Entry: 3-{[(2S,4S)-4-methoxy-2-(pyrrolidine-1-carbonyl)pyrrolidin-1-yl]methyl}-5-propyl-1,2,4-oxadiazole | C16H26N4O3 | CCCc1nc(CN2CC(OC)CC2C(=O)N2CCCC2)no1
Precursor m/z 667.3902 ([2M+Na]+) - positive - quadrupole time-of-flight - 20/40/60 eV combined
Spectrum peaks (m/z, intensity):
- 84.0811 (12) = C5H10N+;
- 211.1442 (3) = C11H19N2O2+;
- 345.1899 (100) = C16H26N4NaO3+
